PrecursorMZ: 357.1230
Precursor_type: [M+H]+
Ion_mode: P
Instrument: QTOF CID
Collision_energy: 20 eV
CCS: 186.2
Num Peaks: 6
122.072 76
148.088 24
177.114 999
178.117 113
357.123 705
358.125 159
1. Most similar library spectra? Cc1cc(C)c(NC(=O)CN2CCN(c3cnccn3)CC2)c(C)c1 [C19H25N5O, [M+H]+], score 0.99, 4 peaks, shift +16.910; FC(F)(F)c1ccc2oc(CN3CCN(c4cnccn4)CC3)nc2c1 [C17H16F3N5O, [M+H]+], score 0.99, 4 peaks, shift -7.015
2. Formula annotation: C17H17ClN6O
3. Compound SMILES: O=c1[nH]c(CN2CCN(c3ncccn3)CC2)nc2cc(Cl)ccc12
